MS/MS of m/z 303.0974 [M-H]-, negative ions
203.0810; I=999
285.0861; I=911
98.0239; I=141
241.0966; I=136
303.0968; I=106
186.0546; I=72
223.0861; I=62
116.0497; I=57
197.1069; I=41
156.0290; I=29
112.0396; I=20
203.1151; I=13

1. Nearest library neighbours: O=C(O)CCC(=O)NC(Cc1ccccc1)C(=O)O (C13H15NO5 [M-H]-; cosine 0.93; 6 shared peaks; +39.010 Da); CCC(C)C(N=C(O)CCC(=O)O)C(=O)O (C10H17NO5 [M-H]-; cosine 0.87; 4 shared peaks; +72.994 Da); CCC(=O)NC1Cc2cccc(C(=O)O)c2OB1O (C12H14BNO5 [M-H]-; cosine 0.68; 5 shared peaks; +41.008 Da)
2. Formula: C15H16N2O5
3. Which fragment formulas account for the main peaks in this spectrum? 285.0861 C15H13N2O4-, 241.0966 C14H13N2O2-, 203.0810 C11H11N2O2-, 186.0546 C11H8NO2-, 98.0239 C4H4NO2-
4. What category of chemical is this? Organic acids and derivatives > Carboxylic acids and derivatives > Amino acids, peptides, and analogues
5. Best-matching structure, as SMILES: c1(CC(NC(=O)CCC(=O)O)C(=O)O)c[nH]c2ccccc12
6. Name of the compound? N-(3-carboxypropanoyl)tryptophan
7. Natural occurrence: Glycine max
8. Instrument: Orbitrap ID-X
9. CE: NCE 15
